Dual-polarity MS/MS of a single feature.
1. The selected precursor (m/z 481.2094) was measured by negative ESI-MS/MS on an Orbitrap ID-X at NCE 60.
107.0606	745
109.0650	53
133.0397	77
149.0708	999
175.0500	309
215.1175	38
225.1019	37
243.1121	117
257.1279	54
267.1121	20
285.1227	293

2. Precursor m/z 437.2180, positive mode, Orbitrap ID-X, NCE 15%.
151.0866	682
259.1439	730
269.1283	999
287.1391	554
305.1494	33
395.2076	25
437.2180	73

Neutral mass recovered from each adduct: 436.2112 from 481.2094 as [M+HCOO]-, 436.2107 from 437.2180 as [M+H]+.
Q: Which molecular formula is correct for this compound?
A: C24H28N4O4
Q: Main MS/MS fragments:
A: from the [M+H]+ precursor, 287.1391 C16H19N2O3+, 269.1283 C16H17N2O2+, 259.1439 C15H19N2O2+, 151.0866 C8H11N2O+
Q: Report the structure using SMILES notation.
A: CC(=O)Nc1cccc(NC(=O)C2CCC(C(=O)Nc3cccc(NC(C)=O)c3)CC2)c1
